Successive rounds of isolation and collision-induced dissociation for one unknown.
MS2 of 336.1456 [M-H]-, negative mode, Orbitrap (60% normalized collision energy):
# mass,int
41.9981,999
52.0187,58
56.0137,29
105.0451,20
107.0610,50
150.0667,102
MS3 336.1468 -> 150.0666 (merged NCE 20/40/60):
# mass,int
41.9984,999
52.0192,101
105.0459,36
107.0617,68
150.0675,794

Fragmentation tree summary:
C18H18N5O2- -(C11H10N2O)-> C7H8N3O-
{"formula": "C18H19N5O2", "smiles": "CC(Cc1nc(-c2ccccc2)no1)NC(=O)c1n[nH]c2c1CCC2"}
